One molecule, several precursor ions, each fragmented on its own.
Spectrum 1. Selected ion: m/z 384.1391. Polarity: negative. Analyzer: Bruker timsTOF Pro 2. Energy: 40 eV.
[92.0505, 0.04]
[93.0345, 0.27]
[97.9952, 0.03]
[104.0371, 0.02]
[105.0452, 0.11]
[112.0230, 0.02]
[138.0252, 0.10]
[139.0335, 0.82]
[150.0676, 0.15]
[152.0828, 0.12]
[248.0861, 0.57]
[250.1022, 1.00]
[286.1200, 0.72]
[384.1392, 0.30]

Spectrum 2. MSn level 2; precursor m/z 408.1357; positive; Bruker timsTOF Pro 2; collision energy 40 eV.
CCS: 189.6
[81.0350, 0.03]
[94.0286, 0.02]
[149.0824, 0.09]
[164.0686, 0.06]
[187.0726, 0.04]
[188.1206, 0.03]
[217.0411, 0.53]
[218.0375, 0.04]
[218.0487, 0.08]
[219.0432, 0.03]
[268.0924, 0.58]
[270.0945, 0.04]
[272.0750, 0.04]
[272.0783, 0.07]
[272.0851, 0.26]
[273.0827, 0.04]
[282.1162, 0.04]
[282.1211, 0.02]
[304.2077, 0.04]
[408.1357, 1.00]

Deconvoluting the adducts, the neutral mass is 385.1464 from 384.1391 as [M-H]-, 385.1465 from 408.1357 as [M+Na]+.
{"formula": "C20H23N3O3S", "fragments": "from the [M+Na]+ precursor, 272.0851 C14H14N3OS+; 268.0924 C14H15NNaO3+; 218.0487 C9H11N2NaOS+; 217.0411 C9H10N2NaOS+; 149.0824 C9H11NO+", "smiles": "N(C(=O)C1CCN(C(=O)COc2ccccc2)CC1)c1nc(C2CC2)cs1"}
